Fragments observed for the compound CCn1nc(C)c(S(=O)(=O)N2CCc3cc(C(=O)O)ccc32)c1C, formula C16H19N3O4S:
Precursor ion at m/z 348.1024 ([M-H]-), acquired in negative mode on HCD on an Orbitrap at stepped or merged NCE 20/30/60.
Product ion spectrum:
- dominant (> 30 %): 161.0478 [C9H7NO2-],187.0543 [C7H11N2O2S-],348.1024 [C16H18N3O4S-]
- intermediate (5–30 %): 116.0505 [C8H6N-],123.0927 [C7H11N2-],160.0400,304.1124 [C15H18N3O2S-]
- minor (≤ 5 %): 95.0615 [C5H7N2-],132.0448 [C8H6NO-],133.0529 [C8H7NO-],171.0590 [C7H11N2OS-],186.0462 [C7H10N2O2S-]
